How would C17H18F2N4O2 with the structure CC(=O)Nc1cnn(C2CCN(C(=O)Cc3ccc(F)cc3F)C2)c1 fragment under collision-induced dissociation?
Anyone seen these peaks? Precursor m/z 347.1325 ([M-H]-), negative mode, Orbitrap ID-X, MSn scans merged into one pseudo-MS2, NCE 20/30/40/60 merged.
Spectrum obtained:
strong (>30%): 193.1090 [C9H13N4O-] 124.0513 [C5H6N3O-] 108.0202 [C4H2N3O-] 347.1304
medium (5-30%): 123.0435 [C5H5N3O-] 82.0410 [C3H4N3-] 81.0332 [C3H3N3-]
weak (<5%): 153.0151
